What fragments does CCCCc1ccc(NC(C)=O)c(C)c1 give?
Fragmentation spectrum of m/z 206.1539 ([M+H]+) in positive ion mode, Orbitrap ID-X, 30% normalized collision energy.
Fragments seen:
'57.0698' '10' (C4H9+) | '105.0698' '3' (C8H9+) |
'108.0807' '93' (C7H10N+) | '109.0647' '4' |
'150.0914' '100' (C9H12NO+) | '164.1437' '41' (C11H18N+) |
'188.1437' '2' (C13H18N+) | '206.1545' '37' (C13H20NO+)
